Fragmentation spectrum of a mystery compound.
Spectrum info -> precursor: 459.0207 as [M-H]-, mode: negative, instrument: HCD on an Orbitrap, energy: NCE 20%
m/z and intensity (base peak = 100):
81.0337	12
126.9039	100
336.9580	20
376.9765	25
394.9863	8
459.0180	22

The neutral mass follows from [M-H]- as 459.0207 + 1.0073 = 460.0280 Da.
The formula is C20H17IN2O3 (-0.9 ppm, RDBE 13).
Formulas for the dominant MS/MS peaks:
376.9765 C15H10IN2O2-, loss of C5H6O
336.9580 C13H8INO2-, loss of C7H8NO
126.9039 I-, loss of C20H16N2O3; iodide
81.0337 C5H5O-, loss of C15H11IN2O2
These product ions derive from COc1ccc(N2C(=O)c3cc(I)ccc3NC2c2ccc(C)o2)cc1, molecular formula C20H17IN2O3.
Exact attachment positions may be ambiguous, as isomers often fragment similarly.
